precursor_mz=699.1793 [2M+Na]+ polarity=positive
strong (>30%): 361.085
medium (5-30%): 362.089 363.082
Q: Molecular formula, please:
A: C15H16ClFN4O2
Q: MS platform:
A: Bruker timsTOF Pro 2
Q: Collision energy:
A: 40 eV
Q: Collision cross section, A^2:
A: 251.8
